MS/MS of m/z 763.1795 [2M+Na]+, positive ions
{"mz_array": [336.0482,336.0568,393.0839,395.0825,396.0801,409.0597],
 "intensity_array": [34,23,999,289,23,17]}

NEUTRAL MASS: 370.0945
FORMULA: C17H15ClN6O2
INSTRUMENT: Bruker timsTOF Pro 2
COLLISION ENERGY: 40 eV
CCS: 246.2
